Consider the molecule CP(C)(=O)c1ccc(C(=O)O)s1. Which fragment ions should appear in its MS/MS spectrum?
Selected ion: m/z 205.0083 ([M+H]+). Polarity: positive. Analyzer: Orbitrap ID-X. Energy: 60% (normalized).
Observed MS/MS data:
above 30% of base peak: 95.0253. 5-30%: 110.9896 [C5H3OS+], 48.9836, 47.0043 [CH4P+]. below 5%: 82.9947 [C4H3S+], 46.9680.
